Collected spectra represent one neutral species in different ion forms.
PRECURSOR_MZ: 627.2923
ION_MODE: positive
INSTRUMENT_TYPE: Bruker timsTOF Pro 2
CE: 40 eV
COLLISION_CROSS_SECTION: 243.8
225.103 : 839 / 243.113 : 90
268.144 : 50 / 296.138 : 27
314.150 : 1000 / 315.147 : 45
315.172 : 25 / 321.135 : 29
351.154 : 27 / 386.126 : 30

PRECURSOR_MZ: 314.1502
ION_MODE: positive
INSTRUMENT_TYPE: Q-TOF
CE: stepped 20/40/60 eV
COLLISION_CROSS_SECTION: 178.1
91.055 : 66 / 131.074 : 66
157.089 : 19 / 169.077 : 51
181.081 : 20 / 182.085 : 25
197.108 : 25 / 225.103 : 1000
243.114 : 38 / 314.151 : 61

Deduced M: 313.1425 from 627.2923 as [2M+H]+; 313.1429 from 314.1502 as [M+H]+.
FORMULA	C17H19N3O3
FRAGMENTS	from the [2M+H]+ precursor, 314.150 C17H20N3O3+, 268.144 C16H18N3O+, 225.103 C14H13N2O+
NAME	2-{[1-(4-methylphenyl)-1H,4H,5H,6H-cyclopenta[c]pyrazol-3-yl]formamido}propanoic acid
SMILES	Cc1ccc(-n2nc(C(=O)NC(C)C(=O)O)c3c2CCC3)cc1
